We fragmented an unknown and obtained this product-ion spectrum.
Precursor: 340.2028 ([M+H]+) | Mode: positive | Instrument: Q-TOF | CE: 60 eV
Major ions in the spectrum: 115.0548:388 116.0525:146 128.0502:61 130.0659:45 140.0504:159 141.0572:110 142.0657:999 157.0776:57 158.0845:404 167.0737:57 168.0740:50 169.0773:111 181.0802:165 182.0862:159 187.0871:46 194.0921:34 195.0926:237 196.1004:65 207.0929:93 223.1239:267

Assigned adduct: [M+H]+. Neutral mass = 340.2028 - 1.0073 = 339.1955 Da.
Within 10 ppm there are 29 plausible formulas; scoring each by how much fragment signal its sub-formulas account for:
C13H25N9S +0.5 ppm, 69%
C20H25N3O2 +2.5 ppm, 86%
C13H22FN9O +7.0 ppm, 78%
C15H23F2N7 -8.2 ppm, 63%
Formula C20H25N3O2 matches the most product ion signal (+2.5 ppm, 10 rings plus double bonds).
The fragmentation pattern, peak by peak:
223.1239 C15H15N2+, loss of C5H11NO2
207.0929 C14H11N2+, loss of C6H15NO2
195.0926 C13H11N2+, loss of C7H15NO2
182.0862 C12H10N2+, loss of C8H16NO2
169.0773 C11H9N2+, loss of C9H17NO2
158.0845 C10H10N2+, loss of C10H16NO2
142.0657 C10H8N+, loss of C10H18N2O2
141.0572 C10H7N+, loss of C10H19N2O2
140.0504 C10H6N+, loss of C10H20N2O2
The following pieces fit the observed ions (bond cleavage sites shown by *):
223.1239 *Cc1cc2ccccc2nc1N1CCC(*)CC1
207.0929 *c1cc2ccccc2nc1N1CCC(*)CC1
142.0657 *Cc1cc2ccccc2nc1*
141.0572 *Cc1cc2ccccc2nc1*
Final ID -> O=C(NC1CCN(c2nc3ccccc3cc2CO)CC1)C1CCC1 | C20H25N3O2
